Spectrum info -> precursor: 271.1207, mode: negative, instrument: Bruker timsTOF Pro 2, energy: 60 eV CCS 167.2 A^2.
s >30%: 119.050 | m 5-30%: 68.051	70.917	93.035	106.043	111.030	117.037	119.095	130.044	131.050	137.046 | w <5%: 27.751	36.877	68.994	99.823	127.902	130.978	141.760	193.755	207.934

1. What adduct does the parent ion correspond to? [M-H]-
2. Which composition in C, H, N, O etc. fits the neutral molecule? C14H16N4O2
3. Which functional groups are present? amide; benzene ring
4. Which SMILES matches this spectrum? CCn1nncc1C(=O)NCC1Cc2ccccc2O1
5. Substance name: N-[(2,3-dihydro-1-benzofuran-2-yl)methyl]-1-ethyl-1H-1,2,3-triazole-5-carboxamide
